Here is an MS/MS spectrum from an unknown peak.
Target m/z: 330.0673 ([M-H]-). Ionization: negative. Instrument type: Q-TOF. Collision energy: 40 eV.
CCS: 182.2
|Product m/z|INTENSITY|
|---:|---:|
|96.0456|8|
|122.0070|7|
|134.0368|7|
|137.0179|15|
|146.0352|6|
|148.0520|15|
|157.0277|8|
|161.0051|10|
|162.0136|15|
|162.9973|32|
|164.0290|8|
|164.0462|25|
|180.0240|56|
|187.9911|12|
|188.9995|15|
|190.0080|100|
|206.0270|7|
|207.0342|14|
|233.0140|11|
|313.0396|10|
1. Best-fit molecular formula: C14H13N5O3S
2. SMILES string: Cc1noc(C)c1C(=O)Nc1nc(-c2c[nH]c(C(N)=O)c2)cs1
